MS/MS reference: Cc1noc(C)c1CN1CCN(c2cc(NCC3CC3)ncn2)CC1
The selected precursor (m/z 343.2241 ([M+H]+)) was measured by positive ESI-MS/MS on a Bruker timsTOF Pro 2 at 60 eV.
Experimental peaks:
68.050 50
107.048 22
108.056 21
110.060 45
110.072 34
121.064 21
123.067 100
135.067 71
136.088 20
137.083 99
151.098 24
163.098 54
177.114 81
180.125 26
191.130 35
